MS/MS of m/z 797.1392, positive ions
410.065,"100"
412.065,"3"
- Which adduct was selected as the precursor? [2M+Na]+
- Monoisotopic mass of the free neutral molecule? 387.0752
- Composition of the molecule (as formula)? C17H16F3NO4S
- Instrument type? Bruker timsTOF Pro 2
- Energy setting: 20 eV
- Collision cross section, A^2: 240.7
